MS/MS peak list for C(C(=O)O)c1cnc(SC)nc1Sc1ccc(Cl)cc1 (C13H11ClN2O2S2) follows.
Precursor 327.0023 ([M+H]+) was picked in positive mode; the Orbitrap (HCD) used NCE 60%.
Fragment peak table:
54.0338:458 82.0286:809 100.0392:878 155.0272:636[C6H7N2OS+] 205.9826:999[C10H5ClNS+] 246.0282:396[C12H10N2S2+] 249.0247:601 280.9970:626[C12H10ClN2S2+]
